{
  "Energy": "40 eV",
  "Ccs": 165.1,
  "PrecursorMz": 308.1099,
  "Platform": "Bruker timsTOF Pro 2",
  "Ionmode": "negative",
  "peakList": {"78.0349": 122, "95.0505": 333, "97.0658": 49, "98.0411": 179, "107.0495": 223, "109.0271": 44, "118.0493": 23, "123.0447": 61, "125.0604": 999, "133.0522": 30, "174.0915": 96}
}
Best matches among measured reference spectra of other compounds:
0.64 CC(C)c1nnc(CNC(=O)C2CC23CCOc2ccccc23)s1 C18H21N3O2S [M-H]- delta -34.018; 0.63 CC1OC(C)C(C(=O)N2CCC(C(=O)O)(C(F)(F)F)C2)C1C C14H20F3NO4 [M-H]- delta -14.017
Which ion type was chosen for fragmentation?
[M-H]-
Formula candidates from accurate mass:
C10H19N3O8 (-0.1 ppm), C11H18ClF2N5O (+1.2 ppm), C13H18F3NO4 (-5.2 ppm); 35 CHNOPSFCl formulas within 10 ppm
Proposed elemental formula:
C13H18F3NO4
Looking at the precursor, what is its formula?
C13H17F3NO4-
Note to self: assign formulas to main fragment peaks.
125.0604 C7H9O2-; 107.0495 C7H7O-; 95.0505 C6H7O-
Assigned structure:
O=C(CC1CCCCO1)N1CCC(C(=O)O)(C(F)(F)F)C1
Which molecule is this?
1-[2-(oxan-2-yl)acetyl]-3-(trifluoromethyl)pyrrolidine-3-carboxylic acid
